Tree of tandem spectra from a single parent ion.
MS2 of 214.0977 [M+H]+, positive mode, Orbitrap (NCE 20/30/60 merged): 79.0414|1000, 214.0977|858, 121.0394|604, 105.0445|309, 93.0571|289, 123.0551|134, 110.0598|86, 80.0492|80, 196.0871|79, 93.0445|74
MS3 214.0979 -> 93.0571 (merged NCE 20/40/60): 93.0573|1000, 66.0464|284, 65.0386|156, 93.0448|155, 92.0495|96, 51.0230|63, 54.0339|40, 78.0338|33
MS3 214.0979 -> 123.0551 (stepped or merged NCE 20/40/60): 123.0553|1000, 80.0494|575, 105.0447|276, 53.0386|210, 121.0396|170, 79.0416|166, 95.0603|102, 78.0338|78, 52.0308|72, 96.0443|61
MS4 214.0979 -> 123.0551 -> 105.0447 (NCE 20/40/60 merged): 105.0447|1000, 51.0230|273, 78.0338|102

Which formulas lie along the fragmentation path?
C12H12N3O+ -(C6H5N2O)-> C6H7N+
C12H12N3O+ -(C6H5N)-> C6H7N2O+ -(H2O)-> C6H5N2+
From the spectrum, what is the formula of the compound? C12H11N3O. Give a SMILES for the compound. O=C(NNc1ccccc1)c1ccncc1.
